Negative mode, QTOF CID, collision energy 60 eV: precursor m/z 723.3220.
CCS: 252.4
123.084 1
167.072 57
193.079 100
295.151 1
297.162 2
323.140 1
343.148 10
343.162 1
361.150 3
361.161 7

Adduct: [2M-H]-
Neutral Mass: 362.1642
Formula: C19H23FN2O4
Fragments: 193.079 C10H10FN2O-, 167.072 C9H11O3-
Groups: carboxylic acid; amide; lactam; benzene ring; aryl fluoride
Smiles: O=C(CC1(C(=O)O)CCCCC1)Nc1cc(N2CCCC2=O)ccc1F
